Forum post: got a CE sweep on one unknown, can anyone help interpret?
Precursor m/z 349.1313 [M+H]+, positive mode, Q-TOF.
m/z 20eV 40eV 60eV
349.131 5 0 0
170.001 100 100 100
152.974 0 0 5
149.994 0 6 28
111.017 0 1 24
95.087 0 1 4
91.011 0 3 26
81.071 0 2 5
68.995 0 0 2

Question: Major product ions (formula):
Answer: 170.001 C3H3F3N3S+
Question: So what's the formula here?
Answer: C14H19F3N4OS
Question: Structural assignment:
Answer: O=C(Nc1nnc(C(F)(F)F)s1)NC1CCC2CCCCC2C1
Question: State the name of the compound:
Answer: 1-(decahydronaphthalen-2-yl)-3-[5-(trifluoromethyl)-1,3,4-thiadiazol-2-yl]urea
